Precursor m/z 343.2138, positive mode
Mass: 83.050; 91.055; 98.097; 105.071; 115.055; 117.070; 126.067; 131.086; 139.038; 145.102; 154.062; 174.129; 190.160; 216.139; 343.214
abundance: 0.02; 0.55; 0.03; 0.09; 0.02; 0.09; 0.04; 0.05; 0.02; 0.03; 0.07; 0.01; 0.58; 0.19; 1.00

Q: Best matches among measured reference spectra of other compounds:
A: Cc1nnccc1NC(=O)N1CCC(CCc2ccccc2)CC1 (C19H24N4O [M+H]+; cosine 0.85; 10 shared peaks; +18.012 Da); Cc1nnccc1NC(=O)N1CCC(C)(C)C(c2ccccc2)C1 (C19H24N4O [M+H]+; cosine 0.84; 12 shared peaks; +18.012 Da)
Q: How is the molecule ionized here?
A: [M+H]+
Q: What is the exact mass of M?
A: 342.2056
Q: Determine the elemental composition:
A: C19H26N4O2
Q: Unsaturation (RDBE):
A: 9
Q: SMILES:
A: COc1nn(C)cc1NC(=O)N1CCC(C)(C)C(c2ccccc2)C1
Q: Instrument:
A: Bruker timsTOF Pro 2
Q: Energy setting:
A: stepped 20/40/60 eV
Q: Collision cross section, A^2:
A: 186.7
